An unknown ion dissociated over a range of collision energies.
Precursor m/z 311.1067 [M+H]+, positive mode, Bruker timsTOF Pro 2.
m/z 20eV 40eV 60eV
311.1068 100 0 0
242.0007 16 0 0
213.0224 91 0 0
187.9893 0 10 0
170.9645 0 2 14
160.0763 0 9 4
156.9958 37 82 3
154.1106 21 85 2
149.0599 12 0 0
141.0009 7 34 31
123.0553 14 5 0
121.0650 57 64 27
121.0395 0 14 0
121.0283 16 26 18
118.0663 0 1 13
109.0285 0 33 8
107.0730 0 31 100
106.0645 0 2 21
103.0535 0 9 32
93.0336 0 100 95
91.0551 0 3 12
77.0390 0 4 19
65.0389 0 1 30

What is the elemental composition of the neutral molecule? C14H18N2O4S
Translate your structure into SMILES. CC(c1nc(C(C)(C)C)no1)S(=O)(=O)c1ccc(O)cc1
